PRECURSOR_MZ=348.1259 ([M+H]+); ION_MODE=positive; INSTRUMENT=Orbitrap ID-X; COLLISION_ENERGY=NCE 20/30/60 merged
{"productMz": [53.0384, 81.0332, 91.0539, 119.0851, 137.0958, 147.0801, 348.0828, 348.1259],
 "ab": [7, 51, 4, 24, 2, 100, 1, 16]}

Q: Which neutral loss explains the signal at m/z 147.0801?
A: C8H11NO3S
Q: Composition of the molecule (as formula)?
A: C18H21NO4S
Q: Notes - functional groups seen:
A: amide, benzene ring, furan
Q: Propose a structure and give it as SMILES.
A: Cc1cc(C)c(C(=O)N2CC(S(=O)(=O)Cc3ccco3)C2)c(C)c1
